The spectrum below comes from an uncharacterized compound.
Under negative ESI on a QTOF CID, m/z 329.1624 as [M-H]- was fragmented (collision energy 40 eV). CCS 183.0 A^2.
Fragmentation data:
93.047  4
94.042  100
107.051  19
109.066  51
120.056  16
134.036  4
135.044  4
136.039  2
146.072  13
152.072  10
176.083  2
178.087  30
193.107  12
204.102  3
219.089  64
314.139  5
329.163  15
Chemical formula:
C17H22N4O3
Suggested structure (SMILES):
Cc1oc(C)c(C(=O)NC2CCOCC2Nc2ccncn2)c1C
